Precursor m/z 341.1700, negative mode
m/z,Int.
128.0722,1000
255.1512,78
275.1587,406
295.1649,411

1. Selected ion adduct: [M+HCOO]-
2. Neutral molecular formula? C13H23F3N2O2
3. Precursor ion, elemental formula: C14H24F3N2O4-
4. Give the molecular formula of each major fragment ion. 295.1649 C13H22F3N2O2-; 255.1512 C13H20FN2O2-; 128.0722 C6H10NO2-
5. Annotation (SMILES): CC(C)C(CO)NC(=O)NC(C1CCCC1)C(F)(F)F
6. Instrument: Bruker timsTOF Pro 2
7. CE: stepped 20/40/60 eV
8. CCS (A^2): 173.1
